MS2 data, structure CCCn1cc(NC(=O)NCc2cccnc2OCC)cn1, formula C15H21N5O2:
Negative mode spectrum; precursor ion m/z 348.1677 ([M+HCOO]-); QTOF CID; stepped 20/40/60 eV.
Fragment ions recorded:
302.164 100 C15H20N5O2-
177.067 29 C9H9N2O2-
124.087 6 C6H10N3-
148.027 6
256.122 5 C13H14N5O-
228.124 5
148.055 3
CCS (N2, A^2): 194.4
